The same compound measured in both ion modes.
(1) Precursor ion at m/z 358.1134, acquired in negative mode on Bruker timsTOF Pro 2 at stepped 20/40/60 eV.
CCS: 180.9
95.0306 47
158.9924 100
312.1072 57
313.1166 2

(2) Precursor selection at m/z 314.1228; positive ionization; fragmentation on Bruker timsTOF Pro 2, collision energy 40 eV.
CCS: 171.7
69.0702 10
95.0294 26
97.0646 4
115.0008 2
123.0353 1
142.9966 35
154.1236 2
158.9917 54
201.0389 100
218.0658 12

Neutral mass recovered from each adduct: 313.1152 from 358.1134 as [M+HCOO]-, 313.1155 from 314.1228 as [M+H]+.
Question: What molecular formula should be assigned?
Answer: C15H20FNO3S
Question: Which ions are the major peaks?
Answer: from the [M+H]+ precursor, 218.0658 C9H13FNO2S+; 201.0389 C9H10FO2S+; 158.9917 C6H4FO2S+; 142.9966 C6H4FOS+; 95.0294 C6H4F+
Question: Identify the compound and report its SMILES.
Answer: O=C(NCCCS(=O)(=O)c1cccc(F)c1)C1CCCC1
Question: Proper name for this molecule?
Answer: N-[3-(3-fluorobenzenesulfonyl)propyl]cyclopentanecarboxamide
